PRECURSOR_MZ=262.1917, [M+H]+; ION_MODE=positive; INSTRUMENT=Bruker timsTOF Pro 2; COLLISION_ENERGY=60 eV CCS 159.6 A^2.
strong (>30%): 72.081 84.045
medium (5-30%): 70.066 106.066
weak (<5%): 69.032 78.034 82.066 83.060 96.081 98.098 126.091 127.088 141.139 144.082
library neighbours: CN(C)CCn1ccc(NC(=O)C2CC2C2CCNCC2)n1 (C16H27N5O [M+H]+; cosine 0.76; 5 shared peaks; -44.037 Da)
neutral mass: 261.1841
candidate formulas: C15H23N3O (+1.2 ppm), C12H24FN3O2 (-3.2 ppm), C13H28NO2P (-5.1 ppm), C14H28ClNO (-5.8 ppm), C8H20FN9 (+7.1 ppm)
formula: C15H23N3O
diagnostic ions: 70.066 = pyrrolinium (proline/pyrrolidine immonium)
smiles: c1(CCN(C)C2CCN(C(C)C)C2=O)ccccn1
